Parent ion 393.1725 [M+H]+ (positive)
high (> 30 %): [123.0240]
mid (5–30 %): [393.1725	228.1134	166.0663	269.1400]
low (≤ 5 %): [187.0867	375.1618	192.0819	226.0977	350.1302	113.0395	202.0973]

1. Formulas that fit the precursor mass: C22H21FN4O2 (+0.9 ppm), C10H24F3N8O3P (-2.3 ppm), C17H22ClFN8 (+3.1 ppm), C18H29FO6S (-4.2 ppm); 58 CHNOPSFCl formulas within 5 ppm
2. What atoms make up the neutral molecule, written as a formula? C22H21FN4O2
3. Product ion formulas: 228.1134 C13H14N3O+, 166.0663 C9H9FNO+, 123.0240 C7H4FO+
4. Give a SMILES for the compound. COc1ccc(-c2ccc(N3CCN(C(=O)c4cccc(F)c4)CC3)nn2)cc1
5. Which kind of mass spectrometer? Orbitrap ID-X
6. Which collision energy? NCE 45
